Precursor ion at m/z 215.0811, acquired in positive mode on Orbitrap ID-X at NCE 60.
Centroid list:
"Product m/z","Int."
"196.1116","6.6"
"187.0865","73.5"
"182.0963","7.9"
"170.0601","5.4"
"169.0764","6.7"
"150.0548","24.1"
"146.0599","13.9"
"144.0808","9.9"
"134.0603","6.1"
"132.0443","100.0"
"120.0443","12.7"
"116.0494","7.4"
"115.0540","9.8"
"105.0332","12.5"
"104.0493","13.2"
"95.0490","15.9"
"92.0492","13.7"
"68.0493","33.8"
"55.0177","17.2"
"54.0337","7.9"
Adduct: [M+H-H2O]+
Formula: C12H12N2O3
Fragments: 187.0865 C11H11N2O+, 170.0601 C11H8NO+, 169.0764 C11H9N2+, 55.0177 C3H3O+
Groups: carboxylic acid; benzene ring; pyrimidine
Smiles: Cn1c(CCC(=O)O)nc(=O)c2ccccc21
